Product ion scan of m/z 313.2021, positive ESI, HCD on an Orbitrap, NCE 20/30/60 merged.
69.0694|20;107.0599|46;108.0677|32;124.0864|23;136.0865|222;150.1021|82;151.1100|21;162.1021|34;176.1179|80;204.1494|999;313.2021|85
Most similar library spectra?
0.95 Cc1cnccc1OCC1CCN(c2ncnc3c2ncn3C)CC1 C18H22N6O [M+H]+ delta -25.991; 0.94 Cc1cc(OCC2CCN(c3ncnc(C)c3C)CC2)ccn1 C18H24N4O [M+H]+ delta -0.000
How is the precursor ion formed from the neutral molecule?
[M+H]+
Neutral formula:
C18H24N4O
Fragment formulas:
204.1494 C12H18N3+, 150.1021 C8H12N3+, 136.0865 C7H10N3+
Sum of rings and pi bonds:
9
Which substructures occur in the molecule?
pyridine, piperidine, pyrimidine
Annotation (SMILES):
Cc1cc(N2CCC(COc3ccncc3C)CC2)nc(C)n1
